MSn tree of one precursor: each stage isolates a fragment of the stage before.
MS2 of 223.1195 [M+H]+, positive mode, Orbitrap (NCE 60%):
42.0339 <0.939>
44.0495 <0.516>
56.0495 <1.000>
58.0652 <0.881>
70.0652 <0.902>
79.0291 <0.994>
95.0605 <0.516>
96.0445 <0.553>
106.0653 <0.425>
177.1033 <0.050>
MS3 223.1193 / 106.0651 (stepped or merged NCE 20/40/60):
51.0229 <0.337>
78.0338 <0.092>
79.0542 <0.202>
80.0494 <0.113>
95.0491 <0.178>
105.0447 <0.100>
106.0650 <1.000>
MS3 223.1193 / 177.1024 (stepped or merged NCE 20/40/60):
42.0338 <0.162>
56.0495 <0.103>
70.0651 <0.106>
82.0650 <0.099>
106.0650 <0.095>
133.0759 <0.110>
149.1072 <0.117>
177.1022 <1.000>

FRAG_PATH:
C10H15N4O2+, minus H2N2O gives C10H13N2O+
FORMULA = C10H14N4O2
SMILES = CN1CCN(c2ccc(C(=O)O)nn2)CC1
